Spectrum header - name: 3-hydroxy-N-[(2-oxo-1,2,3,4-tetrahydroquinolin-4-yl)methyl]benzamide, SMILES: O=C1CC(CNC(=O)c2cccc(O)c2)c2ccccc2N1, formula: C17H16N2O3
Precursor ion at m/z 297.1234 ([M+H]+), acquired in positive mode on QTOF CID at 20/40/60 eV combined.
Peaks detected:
mz,intensity
65.0386,55
93.0336,380
118.0652,48
121.0288,999
132.0815,23
160.0763,94
279.1131,108
297.1240,88
CCS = 168.7
